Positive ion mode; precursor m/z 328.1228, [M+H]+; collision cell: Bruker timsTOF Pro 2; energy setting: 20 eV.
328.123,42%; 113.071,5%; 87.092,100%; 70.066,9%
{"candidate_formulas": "C17H23Cl2NO (-0.4 ppm), C15H19ClFN3O2 (+1.7 ppm), C14H22N3O2PS (-4.6 ppm), C12H25NO5S2 (-5.8 ppm), C12H17N5O6 (-7.2 ppm); 47 CHNOPSFCl formulas within 10 ppm", "formula": "C15H19ClFN3O2", "fragments": "113.071 C5H9N2O+; 87.092 C4H11N2+; 70.066 C4H8N+", "smiles": "O=C(NC1CCNC1)NC1CCOC1c1ccc(Cl)c(F)c1"}
